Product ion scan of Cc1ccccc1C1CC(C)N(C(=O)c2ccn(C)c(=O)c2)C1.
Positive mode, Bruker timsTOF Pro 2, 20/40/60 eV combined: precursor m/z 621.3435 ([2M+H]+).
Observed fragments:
strong (>30%): 311.177 [C19H23N2O2+]
medium (5-30%): 100.076 [C5H10NO+] 145.104 244.137
weak (<5%): 52.009
Collision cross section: 240.6
